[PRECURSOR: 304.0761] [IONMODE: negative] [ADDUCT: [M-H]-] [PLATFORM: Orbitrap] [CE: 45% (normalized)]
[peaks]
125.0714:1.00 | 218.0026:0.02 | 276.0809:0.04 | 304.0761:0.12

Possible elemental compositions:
C14H15N3O3S (-0.1 ppm), C8H14F3N3O6 (-0.3 ppm), C10H19F3NO2PS (+2.5 ppm), C14H13ClFN5 (-3.2 ppm); 28 CHNOPSFCl formulas within 5 ppm
Top-ranked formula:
C14H15N3O3S
Parent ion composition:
C14H14N3O3S-
Resolved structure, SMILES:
n1nc(NC(=O)C(C)(C)C)sc1-c1ccc2c(c1)OCO2
